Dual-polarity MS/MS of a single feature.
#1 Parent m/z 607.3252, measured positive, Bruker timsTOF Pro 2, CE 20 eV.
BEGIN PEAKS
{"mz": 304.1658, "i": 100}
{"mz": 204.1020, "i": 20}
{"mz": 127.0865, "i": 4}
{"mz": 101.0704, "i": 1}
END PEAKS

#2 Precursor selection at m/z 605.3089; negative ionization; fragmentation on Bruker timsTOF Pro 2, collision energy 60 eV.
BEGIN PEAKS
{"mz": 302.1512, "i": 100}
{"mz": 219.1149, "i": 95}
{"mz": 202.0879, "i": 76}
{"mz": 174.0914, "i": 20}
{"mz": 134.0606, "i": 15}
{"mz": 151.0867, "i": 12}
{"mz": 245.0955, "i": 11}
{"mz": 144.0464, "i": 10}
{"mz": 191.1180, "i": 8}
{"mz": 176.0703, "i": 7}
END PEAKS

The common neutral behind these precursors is 303.1590 from 607.3252 as [2M+H]+, 303.1581 from 605.3089 as [2M-H]-.
1. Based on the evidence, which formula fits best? C16H21N3O3
2. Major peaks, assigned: from the [2M+H]+ precursor, 304.1658 C16H22N3O3+; 204.1020 C12H14NO2+; 127.0865 C6H11N2O+
3. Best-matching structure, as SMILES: CC(NC(=O)NC1CC1)c1ccc2c(c1)OC(CC)C(=O)N2
